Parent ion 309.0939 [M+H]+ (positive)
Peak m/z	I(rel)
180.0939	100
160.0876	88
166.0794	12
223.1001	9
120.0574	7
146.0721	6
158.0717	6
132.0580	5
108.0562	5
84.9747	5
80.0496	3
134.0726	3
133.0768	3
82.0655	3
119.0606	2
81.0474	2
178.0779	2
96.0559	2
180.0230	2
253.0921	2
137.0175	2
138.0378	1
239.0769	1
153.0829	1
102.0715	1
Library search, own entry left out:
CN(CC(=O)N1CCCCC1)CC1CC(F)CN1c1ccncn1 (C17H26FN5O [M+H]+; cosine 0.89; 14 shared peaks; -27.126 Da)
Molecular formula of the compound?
C12H13FN6OS
Which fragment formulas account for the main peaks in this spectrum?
223.1001 C10H12FN4O+, 180.0939 C9H11FN3+, 158.0717 C9H8N3+
SMILES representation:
O=C(NCC1CC(F)CN1c1cccnn1)c1cnns1
MS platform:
Bruker timsTOF Pro 2
Collision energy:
40 eV
Collision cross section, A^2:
168.8
